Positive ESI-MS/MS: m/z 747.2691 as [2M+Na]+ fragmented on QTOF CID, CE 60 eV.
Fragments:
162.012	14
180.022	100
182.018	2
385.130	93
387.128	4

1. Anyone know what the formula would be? C19H23ClN2O3
2. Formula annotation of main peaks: 180.022 C9H7ClNO+
3. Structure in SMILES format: CC(C)c1cc(C(=O)N2CC(c3ccccc3Cl)OCC2(C)C)no1
